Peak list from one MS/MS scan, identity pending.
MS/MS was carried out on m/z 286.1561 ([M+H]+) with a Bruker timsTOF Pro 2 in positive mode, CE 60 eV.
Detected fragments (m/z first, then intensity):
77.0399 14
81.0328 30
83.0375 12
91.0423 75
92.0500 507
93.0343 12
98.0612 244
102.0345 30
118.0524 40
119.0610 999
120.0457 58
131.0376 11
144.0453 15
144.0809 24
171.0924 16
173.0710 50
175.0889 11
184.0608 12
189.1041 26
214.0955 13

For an [M+H]+ ion, the uncharged species has mass 286.1561 - 1.0073 = 285.1488 Da.
There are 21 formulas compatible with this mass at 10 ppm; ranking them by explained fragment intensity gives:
C16H19N3O2 +3.8 ppm, 99%
C9H16FN9O +9.3 ppm, 99%
C13H20FN3O3 -0.2 ppm, 92%
C13H23N3O2S -8.0 ppm, 90%
C11H20ClN7 +6.8 ppm, 82%
Tied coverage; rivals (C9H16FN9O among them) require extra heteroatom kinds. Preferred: C16H19N3O2, +3.8 ppm, RDBE 9.
Fragment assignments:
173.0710 C10H9N2O+, loss of C6H11NO
120.0457 C7H6NO+, loss of C9H14N2O
102.0345 C7H4N+, loss of C9H16N2O2
92.0500 C6H6N+, loss of C10H14N2O2
91.0423 C6H5N+, loss of C10H15N2O2
In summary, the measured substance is CCc1cc(=O)[nH]c(-c2cccc(NC(=O)C(C)C)c2)n1, of composition C16H19N3O2.
